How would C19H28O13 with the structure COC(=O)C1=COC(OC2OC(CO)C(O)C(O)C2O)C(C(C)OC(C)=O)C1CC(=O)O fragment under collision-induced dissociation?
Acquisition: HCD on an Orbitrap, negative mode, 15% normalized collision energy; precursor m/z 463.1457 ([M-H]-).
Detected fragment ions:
59.0134 70 C2H3O2-
89.0240 39 C3H5O3-
179.0555 73 C6H11O6-
241.0707 100 C11H13O6-
